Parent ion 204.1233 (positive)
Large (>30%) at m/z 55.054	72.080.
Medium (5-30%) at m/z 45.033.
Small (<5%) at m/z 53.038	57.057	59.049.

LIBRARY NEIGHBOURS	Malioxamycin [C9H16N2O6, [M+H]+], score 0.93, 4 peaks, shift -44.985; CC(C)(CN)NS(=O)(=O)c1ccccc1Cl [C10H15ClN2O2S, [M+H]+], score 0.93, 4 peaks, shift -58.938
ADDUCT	[M+H]+
NEUTRAL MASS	203.1158
FORMULA	C9H17NO4
DIAGNOSTIC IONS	72.080 = valine immonium
NAME	methyl 2-(2-hydroxypropanoylamino)-3-methylbutanoate
SMILES	COC(=O)C(NC(=O)C(C)O)C(C)C
INSTRUMENT	Orbitrap ID-X
COLLISION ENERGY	60% (normalized)
